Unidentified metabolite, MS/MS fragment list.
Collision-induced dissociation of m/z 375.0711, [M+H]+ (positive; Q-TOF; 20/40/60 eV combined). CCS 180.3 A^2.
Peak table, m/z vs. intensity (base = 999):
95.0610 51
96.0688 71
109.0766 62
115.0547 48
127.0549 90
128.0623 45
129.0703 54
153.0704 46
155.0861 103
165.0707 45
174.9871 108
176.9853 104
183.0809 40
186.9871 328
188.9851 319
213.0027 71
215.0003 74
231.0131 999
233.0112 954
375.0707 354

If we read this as [M+H]+, the neutral should be 375.0711 - 1.0073 = 374.0638 Da.
Allowing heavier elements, C18H19BrN2O2 fits at +2.2 ppm (RDBE 10).
Peak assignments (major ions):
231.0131 C8H12BrN2O+, loss of C10H8O
186.9871 C6H8BrN2+, loss of C12H12O2
174.9871 C5H8BrN2+, loss of C13H12O2
155.0861 C12H11+, loss of C6H9BrN2O2
127.0549 C10H7+, loss of C8H13BrN2O2
Fragment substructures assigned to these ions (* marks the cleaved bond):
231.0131 *CC(O)Cn1nc(C)c(Br)c1C
186.9871 *Cn1nc(C)c(Br)c1C
174.9871 *n1nc(C)c(Br)c1C
127.0549 *c1ccc2ccccc2c1
The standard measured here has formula C18H19BrN2O2 and structure Cc1nn(CC(O)COc2ccc3ccccc3c2)c(C)c1Br.
